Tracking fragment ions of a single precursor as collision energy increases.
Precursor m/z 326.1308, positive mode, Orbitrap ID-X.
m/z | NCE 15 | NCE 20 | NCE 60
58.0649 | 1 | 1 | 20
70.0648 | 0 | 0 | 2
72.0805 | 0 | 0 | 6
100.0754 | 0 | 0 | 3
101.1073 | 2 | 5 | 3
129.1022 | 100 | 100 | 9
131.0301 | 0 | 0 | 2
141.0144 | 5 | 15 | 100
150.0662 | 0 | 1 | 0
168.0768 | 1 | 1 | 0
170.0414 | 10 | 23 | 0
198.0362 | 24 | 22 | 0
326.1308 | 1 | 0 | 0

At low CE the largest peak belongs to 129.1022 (C6H13N2O+); by high CE, 141.0144 (C7H3F2O+) is largest.
Question: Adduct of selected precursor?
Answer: [M+H]+
Question: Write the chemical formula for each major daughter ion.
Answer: 198.0362 C9H6F2NO2+, 170.0414 C8H6F2NO+, 141.0144 C7H3F2O+, 129.1022 C6H13N2O+, 58.0649 C3H8N+
Question: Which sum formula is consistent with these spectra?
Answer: C15H17F2N3O3
Question: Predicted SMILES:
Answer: CC1CN(C(=O)CNC(=O)c2ccc(F)cc2F)CC(=O)N1C
